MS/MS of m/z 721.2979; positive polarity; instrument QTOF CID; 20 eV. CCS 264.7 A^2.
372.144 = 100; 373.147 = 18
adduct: [2M+Na]+
formula: C19H19N5O2
precursor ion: C38H38N10NaO4+
